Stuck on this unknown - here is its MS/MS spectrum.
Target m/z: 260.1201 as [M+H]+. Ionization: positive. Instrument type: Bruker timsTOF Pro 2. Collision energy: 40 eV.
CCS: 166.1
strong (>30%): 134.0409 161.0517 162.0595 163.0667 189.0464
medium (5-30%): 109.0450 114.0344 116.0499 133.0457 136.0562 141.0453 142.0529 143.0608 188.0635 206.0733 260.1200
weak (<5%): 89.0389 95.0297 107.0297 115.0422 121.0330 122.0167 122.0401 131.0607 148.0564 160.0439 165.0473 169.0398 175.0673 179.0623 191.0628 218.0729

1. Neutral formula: C14H14FN3O
2. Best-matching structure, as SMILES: c1ccn(-c2ccc(C(=O)NCC3CC3)cc2F)n1
